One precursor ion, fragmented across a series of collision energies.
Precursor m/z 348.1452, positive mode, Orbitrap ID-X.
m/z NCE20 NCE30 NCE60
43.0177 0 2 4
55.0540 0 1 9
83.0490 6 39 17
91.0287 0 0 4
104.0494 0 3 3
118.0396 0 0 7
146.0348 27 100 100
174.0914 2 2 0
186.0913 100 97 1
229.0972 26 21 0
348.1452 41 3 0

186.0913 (C12H12NO+) rules the low-energy spectrum, and 146.0348 (C7H4N3O+) rules the high-energy one.
adduct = [M+H]+
fragments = 229.0972 C13H13N2O2+; 186.0913 C12H12NO+; 146.0348 C7H4N3O+
formula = C19H17N5O2
smiles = Cc1oc(-c2ccccc2)nc1CCNC(=O)c1cnn2ccncc12
